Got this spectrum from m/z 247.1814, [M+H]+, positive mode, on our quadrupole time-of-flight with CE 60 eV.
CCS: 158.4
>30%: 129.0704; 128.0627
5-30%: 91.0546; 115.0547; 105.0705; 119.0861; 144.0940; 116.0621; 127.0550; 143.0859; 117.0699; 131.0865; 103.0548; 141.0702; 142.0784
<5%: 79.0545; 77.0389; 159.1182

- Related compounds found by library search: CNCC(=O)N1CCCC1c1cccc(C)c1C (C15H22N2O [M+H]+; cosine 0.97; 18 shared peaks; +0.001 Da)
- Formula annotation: C15H22N2O
- Product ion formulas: 129.0704 C10H9+, 128.0627 C10H8+, 91.0546 C7H7+
- Substructure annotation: amide, primary amine, benzene ring, pyrrolidine
- Best-matching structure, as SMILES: Cc1ccc(C)c(C2CCCN2C(=O)C(C)N)c1
- Name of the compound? 2-amino-1-[2-(2,5-dimethylphenyl)pyrrolidin-1-yl]propan-1-one
